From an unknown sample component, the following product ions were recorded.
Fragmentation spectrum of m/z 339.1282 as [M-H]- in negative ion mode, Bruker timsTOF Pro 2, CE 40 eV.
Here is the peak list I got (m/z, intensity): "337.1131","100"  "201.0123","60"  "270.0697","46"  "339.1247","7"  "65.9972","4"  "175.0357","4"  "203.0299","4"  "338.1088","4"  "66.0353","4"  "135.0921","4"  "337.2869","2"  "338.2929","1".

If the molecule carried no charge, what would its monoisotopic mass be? 340.1358. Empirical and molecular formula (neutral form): C18H20N4OS. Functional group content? tertiary amine, urea, benzene ring, pyrrolidine. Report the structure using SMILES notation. O=C(Nc1cc(-c2ccccc2)ns1)N1CCC(N2CC=CC2)C1. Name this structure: 3-(2,5-dihydro-1H-pyrrol-1-yl)-N-(3-phenyl-1,2-thiazol-5-yl)pyrrolidine-1-carboxamide.
